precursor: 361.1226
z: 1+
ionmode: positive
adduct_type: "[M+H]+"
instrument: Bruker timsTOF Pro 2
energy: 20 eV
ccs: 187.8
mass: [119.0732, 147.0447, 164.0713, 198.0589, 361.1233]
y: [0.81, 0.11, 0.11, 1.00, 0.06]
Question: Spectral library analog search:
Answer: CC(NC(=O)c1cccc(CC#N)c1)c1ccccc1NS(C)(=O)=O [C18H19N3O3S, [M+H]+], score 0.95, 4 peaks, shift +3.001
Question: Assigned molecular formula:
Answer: C18H20N2O4S
Question: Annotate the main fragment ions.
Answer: 198.0589 C9H12NO2S+, 164.0713 C9H10NO2+, 147.0447 C9H7O2+, 119.0732 C8H9N+
Question: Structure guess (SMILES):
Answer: c1cc(C(=O)NC(C)c2ccccc2NS(C)(=O)=O)cc2c1COC2
